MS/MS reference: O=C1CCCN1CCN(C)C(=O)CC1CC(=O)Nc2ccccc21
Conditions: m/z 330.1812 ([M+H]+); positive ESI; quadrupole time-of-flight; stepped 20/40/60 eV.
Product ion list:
69.0341; 3 = C4H5O+ | 84.0813; 5 = C5H10N+ | 100.0761; 12 = C5H10NO+ | 112.0761; 100 = C6H10NO+ | 125.1077; 79 = C7H13N2+ | 128.0499; 48 = C9H6N+ | 143.1183; 41 = C7H15N2O+ | 146.0605; 76 = C9H8NO+ | 185.1287; 18 = C9H17N2O2+ | 245.1290; 6 = C14H17N2O2+ | 330.1814; 41 = C18H24N3O3+
Collision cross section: 171.8
